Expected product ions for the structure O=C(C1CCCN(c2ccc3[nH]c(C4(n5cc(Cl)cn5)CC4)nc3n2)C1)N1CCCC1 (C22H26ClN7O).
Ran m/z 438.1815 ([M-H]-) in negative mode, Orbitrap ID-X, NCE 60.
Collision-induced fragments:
tall [> 30 %] at m/z 100.9907 [C3H2ClN2-].
medium [5–30 %] at m/z 171.0671 [C9H7N4-].
short [≤ 5 %] at m/z 65.0140 [C3HN2-], 170.0595 [C9H6N4-], 183.0670 [C10H7N4-], 184.0750 [C10H8N4-], 265.1080 [C15H13N4O-], 285.0652 [C13H10ClN6-].
